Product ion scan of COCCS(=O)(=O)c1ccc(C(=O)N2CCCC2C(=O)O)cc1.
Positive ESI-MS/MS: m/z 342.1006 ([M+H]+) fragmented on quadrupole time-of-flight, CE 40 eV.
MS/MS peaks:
#1 70.0641  2 = C4H8N+
#2 77.0405  19
#3 105.0355  100
#4 121.0294  68
#5 135.0452  29
#6 149.0595  2
#7 168.9954  7 = C7H5O3S+
#8 173.0283  5
#9 195.0233  4
#10 227.0377  92 = C10H11O4S+
Collision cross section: 175.8
